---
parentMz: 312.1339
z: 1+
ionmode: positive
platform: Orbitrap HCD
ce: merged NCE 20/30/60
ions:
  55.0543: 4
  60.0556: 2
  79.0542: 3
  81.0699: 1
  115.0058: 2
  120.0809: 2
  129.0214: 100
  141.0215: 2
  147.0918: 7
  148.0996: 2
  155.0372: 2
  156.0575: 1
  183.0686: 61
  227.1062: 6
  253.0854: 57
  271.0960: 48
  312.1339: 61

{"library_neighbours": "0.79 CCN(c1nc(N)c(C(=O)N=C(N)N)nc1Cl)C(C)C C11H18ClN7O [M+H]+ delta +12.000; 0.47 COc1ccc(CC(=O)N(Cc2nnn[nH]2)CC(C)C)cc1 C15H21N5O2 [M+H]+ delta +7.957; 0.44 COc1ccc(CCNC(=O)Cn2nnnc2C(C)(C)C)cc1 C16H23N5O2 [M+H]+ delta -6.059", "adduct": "[M+H]+", "neutral_mass": "311.1261", "candidate_formulas": "C9H18F5N3O3 (-0.7 ppm), C13H21F3NO2P (+1.4 ppm), C8H19FN7O3P (-1.5 ppm), C12H18ClN7O (+1.6 ppm), C17H20ClF2N (+4.5 ppm); 19 CHNOPSFCl formulas within 5 ppm", "formula": "C12H18ClN7O", "class": "Pyrazines", "smiles": "NC(N)=NC(=O)c1nc(Cl)c(N2CCCCCC2)nc1N", "name": "n,n-hexamethyleneamiloride"}
